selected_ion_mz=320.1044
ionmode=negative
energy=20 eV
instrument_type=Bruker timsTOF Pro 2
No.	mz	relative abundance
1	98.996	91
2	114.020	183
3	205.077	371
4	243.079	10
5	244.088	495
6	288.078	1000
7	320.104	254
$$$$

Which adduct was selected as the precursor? [M-H]-. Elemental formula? C18H15N3O3. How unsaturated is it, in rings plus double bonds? 13. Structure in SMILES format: c12ccccc1nc(-c1ccncc1)cc2C(=O)NCC(=O)OC.
